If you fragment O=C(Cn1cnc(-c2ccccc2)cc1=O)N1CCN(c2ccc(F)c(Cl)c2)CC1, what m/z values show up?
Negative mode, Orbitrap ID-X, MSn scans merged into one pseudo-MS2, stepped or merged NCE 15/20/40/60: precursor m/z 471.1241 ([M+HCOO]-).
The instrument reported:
abundant (over 30%): m/z 44.998; 185.072; 425.117
less abundant (5 to 30%): m/z 41.998; 144.002; 171.056; 211.051; 213.060
low abundance (up to 5%): m/z 142.066; 143.061; 158.061; 211.087
